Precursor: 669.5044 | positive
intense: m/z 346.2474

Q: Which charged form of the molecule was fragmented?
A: [2M+Na]+
Q: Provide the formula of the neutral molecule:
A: C18H33N3O2
Q: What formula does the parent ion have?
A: C36H66N6NaO4+
Q: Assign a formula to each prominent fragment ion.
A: 346.2474 C18H33N3NaO2+
Q: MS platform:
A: Bruker timsTOF Pro 2
Q: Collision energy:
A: 20/40/60 eV combined
Q: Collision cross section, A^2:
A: 256.4
